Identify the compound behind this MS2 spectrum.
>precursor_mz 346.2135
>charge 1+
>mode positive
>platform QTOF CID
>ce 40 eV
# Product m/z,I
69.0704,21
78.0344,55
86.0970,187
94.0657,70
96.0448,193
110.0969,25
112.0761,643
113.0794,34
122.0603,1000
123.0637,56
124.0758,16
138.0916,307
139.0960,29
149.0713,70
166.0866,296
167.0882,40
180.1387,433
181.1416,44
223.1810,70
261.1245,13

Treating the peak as [M+H]+ leaves a neutral of 346.2135 - 1.0073 = 345.2062 Da.
Candidates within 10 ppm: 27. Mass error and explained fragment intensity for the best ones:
C16H28FN3O4 -0.5 ppm, 92%
C19H27N3O3 +2.8 ppm, 94%
C13H28N7O2P +5.8 ppm, 94%
C16H31N3O3S -6.9 ppm, 92%
C12H24FN9O2 +7.3 ppm, 94%
Rather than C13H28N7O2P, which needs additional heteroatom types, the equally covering C19H27N3O3 is selected (+2.8 ppm, RDBE 8).
Taking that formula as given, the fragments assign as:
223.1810 C13H23N2O+, loss of C6H5NO2
180.1387 C11H18NO+, loss of C8H10N2O2
166.0866 C9H12NO2+, loss of C10H16N2O
149.0713 C8H9N2O+, loss of C11H19NO2
138.0916 C8H12NO+, loss of C11H16N2O2
122.0603 C7H8NO+, loss of C12H20N2O2
112.0761 C6H10NO+, loss of C13H18N2O2
96.0448 C5H6NO+, loss of C14H22N2O2
86.0970 C5H12N+, loss of C14H16N2O3
Pieces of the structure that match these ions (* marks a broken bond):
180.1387 *C1CCC(C(=O)N2CCCCC2)C1
166.0866 *C(=O)C1CCC(NC(=O)C(*)C)C1
122.0603 *C(C)Oc1cccnc1
112.0761 *C(=O)N1CCCCC1
The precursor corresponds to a C19H27N3O3 species with structure CC(Oc1cccnc1)C(=O)NC1CCC(C(=O)N2CCCCC2)C1.
A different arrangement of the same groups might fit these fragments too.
